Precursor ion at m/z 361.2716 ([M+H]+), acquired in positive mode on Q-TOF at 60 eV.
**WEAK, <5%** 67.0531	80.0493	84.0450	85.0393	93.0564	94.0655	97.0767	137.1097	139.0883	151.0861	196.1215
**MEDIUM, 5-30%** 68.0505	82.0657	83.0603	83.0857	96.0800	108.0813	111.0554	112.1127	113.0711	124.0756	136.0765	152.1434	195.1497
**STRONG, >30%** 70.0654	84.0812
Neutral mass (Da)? 360.2638
Precursor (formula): C19H33N6O+
Annotate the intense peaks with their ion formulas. 84.0812 C5H10N+, 83.0857 C6H11+, 70.0654 C4H8N+
m/z 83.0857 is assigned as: C6H11+
Mass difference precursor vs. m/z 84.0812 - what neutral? C14H23N5O
What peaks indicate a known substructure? 84.0812 = tetrahydropyridinium (piperidine type), 70.0654 = pyrrolinium (proline/pyrrolidine immonium)
Q: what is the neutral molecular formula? C19H32N6O
Index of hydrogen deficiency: 7
Moieties: amide; secondary amine; tertiary amine; piperidine; pyrrolidine
Tentative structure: Cc1c(C(=O)NC2CCN(CC3CCCC3)C2)nnn1C1CCNCC1
What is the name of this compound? N-[1-(cyclopentylmethyl)pyrrolidin-3-yl]-5-methyl-1-(piperidin-4-yl)-1H-1,2,3-triazole-4-carboxamide
